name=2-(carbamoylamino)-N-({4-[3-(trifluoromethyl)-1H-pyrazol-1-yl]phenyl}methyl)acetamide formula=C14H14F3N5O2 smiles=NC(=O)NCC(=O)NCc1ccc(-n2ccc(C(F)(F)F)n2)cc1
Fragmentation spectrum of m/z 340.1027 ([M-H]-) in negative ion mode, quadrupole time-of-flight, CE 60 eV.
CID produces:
strong (>30%): 135.018 [C4H2F3N2-] 211.048 [C10H6F3N2-]
medium (5-30%): 69.001
weak (<5%): 68.995 [CF3-] 116.055 133.077 [C8H9N2-] 183.012
CCS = 190.8
